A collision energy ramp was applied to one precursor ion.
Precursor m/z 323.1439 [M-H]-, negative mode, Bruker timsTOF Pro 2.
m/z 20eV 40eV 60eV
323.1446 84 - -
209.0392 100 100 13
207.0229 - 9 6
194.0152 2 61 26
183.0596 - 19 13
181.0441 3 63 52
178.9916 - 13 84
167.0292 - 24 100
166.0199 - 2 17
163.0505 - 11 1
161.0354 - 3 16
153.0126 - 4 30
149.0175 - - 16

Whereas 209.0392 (C9H9N2O2S-) is the most intense fragment under gentle conditions, 167.0292 (C7H7N2OS-) prevails under harsh ones.
fragments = 209.0392 C9H9N2O2S-, 194.0152 C8H6N2O2S-, 183.0596 C8H11N2OS-, 181.0441 C8H9N2OS-, 167.0292 C7H7N2OS-, 166.0199 C7H6N2OS-, 163.0505 C8H7N2O2-, 161.0354 C8H5N2O2-
formula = C16H24N2O3S
smiles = CSc1nc(C)c(CCC(=O)OC2CCCCCC2)c(=O)[nH]1
name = cycloheptyl 3-[4-methyl-2-(methylsulfanyl)-6-oxo-1,6-dihydropyrimidin-5-yl]propanoate
